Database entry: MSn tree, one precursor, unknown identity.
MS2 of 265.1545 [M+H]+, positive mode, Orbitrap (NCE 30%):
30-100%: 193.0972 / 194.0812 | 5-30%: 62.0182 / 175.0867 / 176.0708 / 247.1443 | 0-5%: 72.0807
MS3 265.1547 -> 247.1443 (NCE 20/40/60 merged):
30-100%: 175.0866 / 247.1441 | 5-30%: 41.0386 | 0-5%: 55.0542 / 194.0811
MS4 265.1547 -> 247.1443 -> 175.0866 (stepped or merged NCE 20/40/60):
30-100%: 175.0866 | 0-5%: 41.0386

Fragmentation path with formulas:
C14H21N2O3+ -(H2O)-> C14H19N2O2+ -(C4H8O)-> C10H11N2O+
1. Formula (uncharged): C14H20N2O3
2. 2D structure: Cc1cc(=O)c(C(=O)NC(C)(C)CO)cn1C1CC1
